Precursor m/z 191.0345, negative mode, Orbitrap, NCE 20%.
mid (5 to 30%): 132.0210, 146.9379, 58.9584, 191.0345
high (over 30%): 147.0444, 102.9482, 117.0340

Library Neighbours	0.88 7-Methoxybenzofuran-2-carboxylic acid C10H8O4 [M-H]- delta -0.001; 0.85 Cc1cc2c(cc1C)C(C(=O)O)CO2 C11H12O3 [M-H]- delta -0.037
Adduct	[M-H]-
Candidate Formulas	C8H10F2OS (-1.4 ppm), C5H9ClN4O2 (+1.9 ppm), C10H8O4 (-2.5 ppm), C5H8F4O3 (+4.3 ppm), C11H9FS (+4.6 ppm)
Formula	C10H8O4
Fragments	147.0444 C9H7O2-, 132.0210 C8H4O2-, 117.0340 C8H5O-
Neutral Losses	CO2 (carbon dioxide) to 147.0444
Smiles	COc1c(C(=O)O)oc2ccccc12
